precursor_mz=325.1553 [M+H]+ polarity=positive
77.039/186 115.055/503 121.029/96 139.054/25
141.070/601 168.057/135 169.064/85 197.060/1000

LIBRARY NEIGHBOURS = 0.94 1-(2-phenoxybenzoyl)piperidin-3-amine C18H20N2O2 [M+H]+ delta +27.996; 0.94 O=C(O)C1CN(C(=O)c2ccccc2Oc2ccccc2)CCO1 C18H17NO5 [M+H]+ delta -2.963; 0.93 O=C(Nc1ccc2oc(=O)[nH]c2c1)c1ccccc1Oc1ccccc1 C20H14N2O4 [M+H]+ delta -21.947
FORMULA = C19H20N2O3
DIAGNOSTIC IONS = 77.039 = phenyl
GROUPS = amide; benzene ring; pyrrolidine
SMILES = NC(=O)CC1CCN(C(=O)c2ccccc2Oc2ccccc2)C1
NAME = 2-[1-(2-phenoxybenzoyl)pyrrolidin-3-yl]acetamide
INSTRUMENT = Bruker timsTOF Pro 2
COLLISION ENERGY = 60 eV
CCS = 176.2
